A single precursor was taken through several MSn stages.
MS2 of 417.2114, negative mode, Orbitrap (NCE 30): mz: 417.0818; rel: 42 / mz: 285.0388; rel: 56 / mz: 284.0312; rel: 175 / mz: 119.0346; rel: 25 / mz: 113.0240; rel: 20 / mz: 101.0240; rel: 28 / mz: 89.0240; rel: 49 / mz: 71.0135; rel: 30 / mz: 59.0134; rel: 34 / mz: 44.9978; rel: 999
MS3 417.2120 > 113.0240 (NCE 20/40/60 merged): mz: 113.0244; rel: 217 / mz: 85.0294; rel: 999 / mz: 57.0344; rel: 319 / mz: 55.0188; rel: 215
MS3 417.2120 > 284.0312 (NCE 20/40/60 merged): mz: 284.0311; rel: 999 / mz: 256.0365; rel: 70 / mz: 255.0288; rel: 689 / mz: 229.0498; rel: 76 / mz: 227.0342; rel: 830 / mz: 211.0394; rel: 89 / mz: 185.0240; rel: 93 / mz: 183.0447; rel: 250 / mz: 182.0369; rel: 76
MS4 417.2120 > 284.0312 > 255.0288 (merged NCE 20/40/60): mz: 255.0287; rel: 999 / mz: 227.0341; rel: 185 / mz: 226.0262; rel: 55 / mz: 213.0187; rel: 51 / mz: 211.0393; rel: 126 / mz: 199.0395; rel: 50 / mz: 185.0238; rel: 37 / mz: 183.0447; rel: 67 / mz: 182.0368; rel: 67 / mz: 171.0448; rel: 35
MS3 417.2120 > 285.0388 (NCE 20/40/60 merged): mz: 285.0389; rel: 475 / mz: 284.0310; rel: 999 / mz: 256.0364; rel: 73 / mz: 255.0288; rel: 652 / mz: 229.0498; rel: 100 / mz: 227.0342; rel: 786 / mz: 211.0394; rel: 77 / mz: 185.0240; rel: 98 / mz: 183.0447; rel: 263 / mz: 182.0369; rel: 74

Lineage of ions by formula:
C20H33O9- -(C15H28O6)-> C5H5O3-
Adduct	[M+HCOO]-
Formula	C19H32O7
Np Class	Terpenoids; Apocarotenoids; Megastigmanes
Name	Megastigm-5-en-4-one 9-glucoside
Smiles	CC1=C(CCC(C)OC2OC(CO)C(O)C(O)C2O)C(C)(C)CCC1=O
Reported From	Lamium album
